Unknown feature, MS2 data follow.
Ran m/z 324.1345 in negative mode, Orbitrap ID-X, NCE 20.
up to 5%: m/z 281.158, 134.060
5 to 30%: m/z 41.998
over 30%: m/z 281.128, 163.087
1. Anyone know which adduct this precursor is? [M-H]-
2. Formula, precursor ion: C18H18N3O3-
3. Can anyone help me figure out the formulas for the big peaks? 281.128 C17H17N2O2-, 163.087 C9H11N2O-, 41.998 CNO-
4. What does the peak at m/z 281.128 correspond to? C17H17N2O2-
5. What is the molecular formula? C18H19N3O3
6. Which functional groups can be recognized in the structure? amide, urea, benzene ring
7. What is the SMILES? CN(C)C(=O)c1cccc(NC(=O)NC2COc3ccccc32)c1
